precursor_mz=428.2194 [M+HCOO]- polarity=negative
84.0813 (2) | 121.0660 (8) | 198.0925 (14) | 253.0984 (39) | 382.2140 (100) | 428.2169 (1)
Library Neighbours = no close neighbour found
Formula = C22H29N3O3
Fragments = 382.2140 C22H28N3O3-; 253.0984 C15H13N2O2-; 198.0925 C13H12NO-; 121.0660 C8H9O-
Name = rac-(2R,7S)-N-{[2-(2,3-dimethylphenoxy)pyridin-4-yl]methyl}-2,7-dimethyl-1,4-oxazepane-4-carboxamide
Smiles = Cc1cccc(Oc2cc(CNC(=O)N3CCC(C)OC(C)C3)ccn2)c1C
Instrument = Bruker timsTOF Pro 2
Collision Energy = 20/40/60 eV combined
Ccs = 202.1
